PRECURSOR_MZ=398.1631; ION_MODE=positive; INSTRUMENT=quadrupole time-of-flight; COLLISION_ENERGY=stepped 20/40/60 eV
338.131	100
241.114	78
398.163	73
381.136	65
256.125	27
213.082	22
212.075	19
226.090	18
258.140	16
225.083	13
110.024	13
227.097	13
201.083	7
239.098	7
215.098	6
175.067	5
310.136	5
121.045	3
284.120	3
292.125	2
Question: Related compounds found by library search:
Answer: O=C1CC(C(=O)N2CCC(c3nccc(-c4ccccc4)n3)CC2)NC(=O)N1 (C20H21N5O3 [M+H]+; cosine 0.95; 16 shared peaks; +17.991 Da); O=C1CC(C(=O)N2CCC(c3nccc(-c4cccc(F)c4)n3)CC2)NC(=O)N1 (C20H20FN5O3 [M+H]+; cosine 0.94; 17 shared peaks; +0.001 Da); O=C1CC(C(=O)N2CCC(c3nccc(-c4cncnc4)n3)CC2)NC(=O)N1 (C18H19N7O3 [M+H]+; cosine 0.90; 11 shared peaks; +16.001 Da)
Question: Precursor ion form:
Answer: [M+H]+
Question: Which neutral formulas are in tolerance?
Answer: C20H20FN5O3 (+2.0 ppm), C25H20FN3O (-8.1 ppm), C22H23NO6 (+8.3 ppm), C10H23F4N7O3S (+9.8 ppm); 110 CHNOPSFCl formulas within 10 ppm
Question: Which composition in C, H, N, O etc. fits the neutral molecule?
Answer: C20H20FN5O3
Question: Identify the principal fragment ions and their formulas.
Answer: 381.136 C20H18FN4O3+, 338.131 C19H17FN3O2+, 241.114 C15H14FN2+
Question: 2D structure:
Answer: O=C1CC(C(=O)N2CCC(c3nccc(-c4ccc(F)cc4)n3)CC2)NC(=O)N1
